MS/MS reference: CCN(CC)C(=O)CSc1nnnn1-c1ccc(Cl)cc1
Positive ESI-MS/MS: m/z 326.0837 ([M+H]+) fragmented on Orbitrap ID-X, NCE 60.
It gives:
strong (>30%): 72.0439 [C3H6NO+] 76.0211 100.0752 [C5H10NO+] 104.0524 [C4H10NS+]
medium (5-30%): 44.0129 44.0493 [C2H6N+] 72.0803 [C4H10N+] 146.0629 [C6H12NOS+]
